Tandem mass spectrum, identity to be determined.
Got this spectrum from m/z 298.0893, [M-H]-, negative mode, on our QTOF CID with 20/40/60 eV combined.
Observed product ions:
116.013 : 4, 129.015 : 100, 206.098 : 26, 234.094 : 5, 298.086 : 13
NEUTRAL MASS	299.0969
PRECURSOR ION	C14H14F2NO4-
FRAGMENTS	206.098 C12H13FNO-
FORMULA	C14H15F2NO4
RDBE	7
GROUPS	carboxylic acid; amide; benzene ring; piperidine; aryl fluoride
SMILES	O=C(O)C1CCCN(C(=O)COc2ccc(F)cc2F)C1
